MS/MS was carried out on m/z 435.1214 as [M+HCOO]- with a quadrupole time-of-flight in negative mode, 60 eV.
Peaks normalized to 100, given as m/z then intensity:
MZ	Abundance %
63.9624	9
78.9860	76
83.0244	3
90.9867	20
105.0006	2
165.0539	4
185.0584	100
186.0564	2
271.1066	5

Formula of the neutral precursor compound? C17H21F3N2O3S
Assigned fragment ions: 271.1066 C13H14F3N2O-; 185.0584 C10H8F3-; 90.9867 C2H3O2S-; 78.9860 CH3O2S-; 63.9624 O2S-
2D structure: O=C(NCCN1CCS(=O)(=O)CC1)C1(c2ccc(C(F)(F)F)cc2)CC1
